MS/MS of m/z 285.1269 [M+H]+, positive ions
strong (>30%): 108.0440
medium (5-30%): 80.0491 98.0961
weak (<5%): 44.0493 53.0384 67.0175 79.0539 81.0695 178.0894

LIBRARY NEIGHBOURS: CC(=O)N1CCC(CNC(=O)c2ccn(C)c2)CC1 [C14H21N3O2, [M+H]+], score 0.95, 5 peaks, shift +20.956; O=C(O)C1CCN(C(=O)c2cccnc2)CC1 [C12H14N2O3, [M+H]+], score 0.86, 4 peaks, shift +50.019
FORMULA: C13H20N2O3S
PRECURSOR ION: C13H21N2O3S+
SMILES: Cc1[nH]ccc1C(=O)N1CCCC(S(C)(=O)=O)CC1
INSTRUMENT: Orbitrap ID-X
COLLISION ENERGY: NCE 60%
